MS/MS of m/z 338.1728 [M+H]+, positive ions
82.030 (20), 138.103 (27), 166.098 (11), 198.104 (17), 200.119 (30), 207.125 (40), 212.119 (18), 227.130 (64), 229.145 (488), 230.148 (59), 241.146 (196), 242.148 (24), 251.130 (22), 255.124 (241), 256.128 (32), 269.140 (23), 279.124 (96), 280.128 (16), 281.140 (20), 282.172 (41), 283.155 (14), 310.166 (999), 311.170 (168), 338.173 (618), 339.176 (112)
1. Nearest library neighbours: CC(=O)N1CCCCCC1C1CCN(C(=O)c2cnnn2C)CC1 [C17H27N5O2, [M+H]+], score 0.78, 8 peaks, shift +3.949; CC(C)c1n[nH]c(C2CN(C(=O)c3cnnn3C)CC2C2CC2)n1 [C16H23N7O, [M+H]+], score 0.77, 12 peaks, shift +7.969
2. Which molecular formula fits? C17H19N7O
3. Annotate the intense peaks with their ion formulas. 255.124 C14H15N4O+; 229.145 C13H17N4+; 227.130 C13H15N4+
4. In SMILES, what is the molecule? Cn1nncc1C(=O)N1CCCC(c2nc(-c3ccccc3)n[nH]2)C1
5. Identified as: 1-(1-methyl-1H-1,2,3-triazole-5-carbonyl)-3-(3-phenyl-1H-1,2,4-triazol-5-yl)piperidine
6. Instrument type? Bruker timsTOF Pro 2
7. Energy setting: 20 eV
8. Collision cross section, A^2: 179.2
